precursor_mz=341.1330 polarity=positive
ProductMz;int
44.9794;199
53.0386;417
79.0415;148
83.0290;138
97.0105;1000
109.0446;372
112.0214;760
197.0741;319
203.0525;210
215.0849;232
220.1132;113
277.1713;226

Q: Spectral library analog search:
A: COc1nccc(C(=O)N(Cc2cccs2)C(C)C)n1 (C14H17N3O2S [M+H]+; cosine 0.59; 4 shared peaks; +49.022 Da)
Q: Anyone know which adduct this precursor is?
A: [M+H]+
Q: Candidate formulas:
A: C16H21FN2O3S (+0.1 ppm), C16H18F6O (-1.4 ppm), C24H17FO (-1.8 ppm), C17H14F2N6 (+2.7 ppm), C18H22ClFO3 (+4.6 ppm); 32 CHNOPSFCl formulas within 5 ppm
Q: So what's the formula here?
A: C16H21FN2O3S
Q: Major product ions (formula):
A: 215.0849 C9H15N2O2S+, 197.0741 C9H13N2OS+, 112.0214 C5H6NS+, 109.0446 C7H6F+, 53.0386 C4H5+
Q: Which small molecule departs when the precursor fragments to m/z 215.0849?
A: C7H7FO
Q: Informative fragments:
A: 109.0446 = fluorobenzyl
Q: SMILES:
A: O=C(NC1CC1)C1CCN(S(=O)(=O)Cc2ccc(F)cc2)CC1
Q: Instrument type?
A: Orbitrap ID-X, MSn scans merged into one pseudo-MS2
Q: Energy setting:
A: NCE 15/20/40/60 merged
